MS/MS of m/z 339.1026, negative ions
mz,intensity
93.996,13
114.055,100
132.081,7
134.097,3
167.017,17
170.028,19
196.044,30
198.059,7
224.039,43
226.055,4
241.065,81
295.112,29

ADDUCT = [M-H]-
FORMULA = C15H20N2O5S
FRAGMENTS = 241.065 C10H13N2O3S-; 224.039 C10H10NO3S-; 114.055 C5H8NO2-
SMILES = CNS(=O)(=O)c1ccc(CCC(=O)N2CCC(C(=O)O)C2)cc1
INSTRUMENT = Bruker timsTOF Pro 2
COLLISION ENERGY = 40 eV
CCS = 169.2
